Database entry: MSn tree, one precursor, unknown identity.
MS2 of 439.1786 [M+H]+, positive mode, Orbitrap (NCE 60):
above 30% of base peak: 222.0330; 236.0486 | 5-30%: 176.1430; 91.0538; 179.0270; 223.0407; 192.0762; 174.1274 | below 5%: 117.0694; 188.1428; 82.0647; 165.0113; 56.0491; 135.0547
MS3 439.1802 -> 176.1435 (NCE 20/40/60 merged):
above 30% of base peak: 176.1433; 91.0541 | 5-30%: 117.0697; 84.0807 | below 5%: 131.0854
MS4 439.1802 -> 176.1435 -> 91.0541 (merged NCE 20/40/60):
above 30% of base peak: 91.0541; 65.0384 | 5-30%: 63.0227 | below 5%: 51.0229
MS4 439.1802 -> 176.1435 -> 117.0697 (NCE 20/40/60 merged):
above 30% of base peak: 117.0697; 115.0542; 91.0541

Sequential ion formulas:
C23H27N4O3S+ -(C11H9N3O3S)-> C12H18N+ -(C5H11N)-> C7H7+
C23H27N4O3S+ -(C11H9N3O3S)-> C12H18N+ -(C3H9N)-> C9H9+
Formula	C23H26N4O3S
Smiles	Cn1c(=O)c2c(SCC(=O)N3CCC(Cc4ccccc4)CC3)ccnc2n(C)c1=O
